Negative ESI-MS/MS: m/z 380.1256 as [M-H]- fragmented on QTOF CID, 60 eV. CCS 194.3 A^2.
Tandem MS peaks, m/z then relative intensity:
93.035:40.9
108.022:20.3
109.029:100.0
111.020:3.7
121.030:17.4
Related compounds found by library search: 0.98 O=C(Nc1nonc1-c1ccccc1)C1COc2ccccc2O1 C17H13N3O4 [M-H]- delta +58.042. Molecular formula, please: C20H19N3O5. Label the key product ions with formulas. 109.029 C6H5O2-, 108.022 C4H2N3O-, 93.035 C6H5O-. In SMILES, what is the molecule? CC(C)Oc1ccc(-c2nonc2NC(=O)C2COc3ccccc3O2)cc1.
